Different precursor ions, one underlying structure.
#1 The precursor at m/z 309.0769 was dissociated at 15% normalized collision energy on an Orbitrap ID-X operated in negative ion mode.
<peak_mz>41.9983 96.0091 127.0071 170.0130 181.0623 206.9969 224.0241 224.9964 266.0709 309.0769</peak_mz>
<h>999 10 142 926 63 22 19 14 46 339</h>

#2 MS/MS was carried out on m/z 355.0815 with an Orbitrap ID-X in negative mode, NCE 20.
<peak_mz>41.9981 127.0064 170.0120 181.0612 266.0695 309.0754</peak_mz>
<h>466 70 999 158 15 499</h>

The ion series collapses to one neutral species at 310.0842 from 309.0769 as [M-H]-; 310.0833 from 355.0815 as [M+HCOO]-.
What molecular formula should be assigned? C13H15ClN4O3
Annotate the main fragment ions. from the [M-H]- precursor, 266.0709 C12H13ClN3O2-, 181.0623 C8H9N2O3-, 170.0130 C6H5ClN3O-, 127.0071 C5H4ClN2-, 41.9983 CNO-
Structure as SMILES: CC(C)N1C(=O)CC(NC(=O)Nc2cncc(Cl)c2)C1=O
